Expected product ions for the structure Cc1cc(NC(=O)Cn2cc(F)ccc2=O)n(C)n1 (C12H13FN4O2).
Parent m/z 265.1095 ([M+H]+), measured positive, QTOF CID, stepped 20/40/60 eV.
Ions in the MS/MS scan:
95.0608 58
97.0638 86
98.0403 380
112.0874 999
124.0871 44
126.0353 225
154.0303 296
265.1098 48
